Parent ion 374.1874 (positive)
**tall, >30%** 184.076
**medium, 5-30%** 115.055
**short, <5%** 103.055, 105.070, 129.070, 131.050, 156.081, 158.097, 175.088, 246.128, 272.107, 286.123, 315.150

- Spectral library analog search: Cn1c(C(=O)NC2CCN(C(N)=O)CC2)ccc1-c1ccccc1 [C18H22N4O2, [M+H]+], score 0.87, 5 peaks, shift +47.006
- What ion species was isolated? [M+H]+
- What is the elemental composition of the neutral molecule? C23H23N3O2
- Common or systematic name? 1-(1-methyl-5-phenyl-1H-pyrrole-2-carbonyl)-7-phenyl-1,4-diazepan-5-one
- Annotation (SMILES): Cn1c(C(=O)N2CCNC(=O)CC2c2ccccc2)ccc1-c1ccccc1
- MS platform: Bruker timsTOF Pro 2
- CE: 40 eV
- CCS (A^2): 192.1
